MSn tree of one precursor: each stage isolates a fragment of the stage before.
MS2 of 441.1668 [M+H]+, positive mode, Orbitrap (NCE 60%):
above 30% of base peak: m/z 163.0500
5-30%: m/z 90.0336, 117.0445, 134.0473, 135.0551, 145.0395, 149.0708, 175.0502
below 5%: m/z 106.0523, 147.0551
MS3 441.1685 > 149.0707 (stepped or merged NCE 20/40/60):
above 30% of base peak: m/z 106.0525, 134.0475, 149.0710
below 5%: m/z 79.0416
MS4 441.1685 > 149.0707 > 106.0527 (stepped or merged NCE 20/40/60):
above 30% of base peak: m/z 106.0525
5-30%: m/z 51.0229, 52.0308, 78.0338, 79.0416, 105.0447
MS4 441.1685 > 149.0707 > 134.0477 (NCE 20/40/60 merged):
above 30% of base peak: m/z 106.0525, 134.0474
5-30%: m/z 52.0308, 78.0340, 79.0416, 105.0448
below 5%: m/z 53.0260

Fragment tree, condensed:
C24H21N6O3+ -(C16H12N4O2)-> C8H9N2O+ -(C2H3O)-> C6H6N2+
C24H21N6O3+ -(C16H12N4O2)-> C8H9N2O+ -(CH3)-> C7H6N2O+
- Composition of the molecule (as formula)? C24H20N6O3
- Give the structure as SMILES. COc1ccn2c(C(=O)Nc3ccc(NC(=O)c4cc5ccccn5n4)cc3C)cnc2c1
